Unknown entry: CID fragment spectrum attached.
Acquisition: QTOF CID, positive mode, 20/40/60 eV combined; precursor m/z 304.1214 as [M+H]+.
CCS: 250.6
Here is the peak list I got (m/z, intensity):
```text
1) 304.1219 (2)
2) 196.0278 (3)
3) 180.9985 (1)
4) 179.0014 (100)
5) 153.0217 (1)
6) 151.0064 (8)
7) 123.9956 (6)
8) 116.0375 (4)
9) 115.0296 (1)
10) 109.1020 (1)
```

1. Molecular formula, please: C16H18ClN3O
2. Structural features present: amide; pyridine; pyrazole; aryl chloride
3. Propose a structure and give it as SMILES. O=C(NCC1CC1C1CCC1)c1cnn2cccc(Cl)c12
